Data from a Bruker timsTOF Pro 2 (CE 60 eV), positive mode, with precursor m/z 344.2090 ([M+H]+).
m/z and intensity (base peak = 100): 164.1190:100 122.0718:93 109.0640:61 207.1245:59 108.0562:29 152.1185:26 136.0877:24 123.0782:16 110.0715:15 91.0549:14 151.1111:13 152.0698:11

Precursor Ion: C18H26N5O2+
Formula: C18H25N5O2
Rdbe: 9
Groups: methoxy; urea; benzene ring
Name: 1-[(2-methoxyphenyl)methyl]-3-(2-{5H,6H,7H,8H,9H-[1,2,4]triazolo[4,3-a]azepin-3-yl}ethyl)urea
Smiles: c1(CCNC(=O)NCc2ccccc2OC)nnc2n1CCCCC2
